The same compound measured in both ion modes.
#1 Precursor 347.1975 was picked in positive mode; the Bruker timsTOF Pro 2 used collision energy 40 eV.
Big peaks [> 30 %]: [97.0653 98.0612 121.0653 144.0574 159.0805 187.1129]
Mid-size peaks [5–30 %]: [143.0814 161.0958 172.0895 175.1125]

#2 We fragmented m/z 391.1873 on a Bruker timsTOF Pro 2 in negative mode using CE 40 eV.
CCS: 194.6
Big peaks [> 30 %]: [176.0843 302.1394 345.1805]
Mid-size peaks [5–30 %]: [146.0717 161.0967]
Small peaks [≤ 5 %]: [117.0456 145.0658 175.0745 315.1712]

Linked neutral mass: 346.1902 from 347.1975 as [M+H]+; 346.1891 from 391.1873 as [M+HCOO]-
- what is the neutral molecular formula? C19H26N2O4
- Can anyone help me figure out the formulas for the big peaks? from the [M+HCOO]- precursor, 345.1805 C19H25N2O4-; 315.1712 C18H23N2O3-; 302.1394 C17H20NO4-; 176.0843 C11H12O2-; 161.0967 C11H13O-
- What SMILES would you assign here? C1C(C(=O)NCC2(c3ccc(OC)cc3)CCOCC2)CC(=O)N1C
